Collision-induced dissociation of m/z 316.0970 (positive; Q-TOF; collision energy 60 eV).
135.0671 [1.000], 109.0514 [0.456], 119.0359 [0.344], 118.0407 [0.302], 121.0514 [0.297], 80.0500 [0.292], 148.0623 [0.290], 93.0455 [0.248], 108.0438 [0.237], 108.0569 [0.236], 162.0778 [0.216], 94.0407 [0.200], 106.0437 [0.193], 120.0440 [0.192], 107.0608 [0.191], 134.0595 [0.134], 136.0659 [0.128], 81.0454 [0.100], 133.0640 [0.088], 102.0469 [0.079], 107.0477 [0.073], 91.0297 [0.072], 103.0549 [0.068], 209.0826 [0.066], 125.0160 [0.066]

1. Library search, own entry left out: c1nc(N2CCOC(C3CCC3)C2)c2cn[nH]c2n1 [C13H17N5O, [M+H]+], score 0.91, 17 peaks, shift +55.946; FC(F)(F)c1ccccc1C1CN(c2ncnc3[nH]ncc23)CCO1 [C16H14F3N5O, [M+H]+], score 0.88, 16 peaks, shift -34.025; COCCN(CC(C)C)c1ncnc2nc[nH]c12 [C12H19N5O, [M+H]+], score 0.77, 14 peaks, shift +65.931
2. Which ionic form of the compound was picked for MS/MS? [M+H]+
3. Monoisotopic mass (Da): 315.0887
4. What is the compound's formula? C15H14ClN5O
5. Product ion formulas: 162.0778 C7H8N5+; 148.0623 C6H6N5+; 134.0595 C8H8NO+; 121.0514 C5H5N4+; 119.0359 C5H3N4+
6. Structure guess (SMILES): c1(Cl)ccc(C2CN(c3ncnc4[nH]ncc34)CCO2)cc1
